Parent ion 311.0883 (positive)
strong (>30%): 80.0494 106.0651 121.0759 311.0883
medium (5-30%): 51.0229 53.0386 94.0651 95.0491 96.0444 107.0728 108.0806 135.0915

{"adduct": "[M+H]+", "formula": "C14H18N2O2S2", "fragments": "135.0915 C8H11N2+, 121.0759 C7H9N2+, 108.0806 C7H10N+, 107.0728 C7H9N+, 106.0651 C7H8N+, 94.0651 C6H8N+, 80.0494 C5H6N+", "smiles": "Cc1cc(S(=O)(=O)N(C)C(C)c2cccnc2)sc1C", "instrument": "Orbitrap ID-X, MSn scans merged into one pseudo-MS2", "collision_energy": "merged NCE 20/40/45/60"}
